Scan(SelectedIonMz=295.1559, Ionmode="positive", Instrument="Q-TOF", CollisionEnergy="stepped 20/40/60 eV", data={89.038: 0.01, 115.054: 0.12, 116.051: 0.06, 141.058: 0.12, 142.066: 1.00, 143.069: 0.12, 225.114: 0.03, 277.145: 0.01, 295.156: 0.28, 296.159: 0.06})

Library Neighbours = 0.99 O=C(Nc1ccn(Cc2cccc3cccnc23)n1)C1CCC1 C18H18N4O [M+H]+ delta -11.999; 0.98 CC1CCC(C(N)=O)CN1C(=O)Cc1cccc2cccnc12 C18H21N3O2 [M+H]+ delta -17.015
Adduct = [M+H]+
Candidate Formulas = C17H18N4O (+1.9 ppm), C9H19F5N4O (+2.5 ppm), C17H26S2 (+3.5 ppm), C16H23ClN2O (-4.3 ppm), C12H24FN2O3P (-7.6 ppm); 22 CHNOPSFCl formulas within 10 ppm
Formula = C17H18N4O
Rdbe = 11
Groups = amide; benzene ring; pyridine; pyrazole
Name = N-{1-[(quinolin-8-yl)methyl]-1H-pyrazol-3-yl}butanamide
Smiles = CCCC(=O)Nc1ccn(Cc2cccc3cccnc23)n1
